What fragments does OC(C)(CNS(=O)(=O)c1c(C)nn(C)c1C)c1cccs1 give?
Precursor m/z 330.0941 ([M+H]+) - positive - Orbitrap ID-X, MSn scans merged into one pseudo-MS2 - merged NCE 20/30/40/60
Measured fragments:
43.0291 (7) | 56.0493 (69) | 65.0385 (6) | 66.0463 (7) | 67.0541 (4) | 94.0650 (22) | 109.0758 (12) | 110.0836 (62) | 111.0262 (5) | 111.0915 (13) | 124.0214 (4) | 125.0707 (11) | 138.0371 (21) | 139.0449 (44) | 173.0379 (100) | 175.0536 (13) | 202.0645 (16) | 312.0834 (30) | 330.0937 (18)
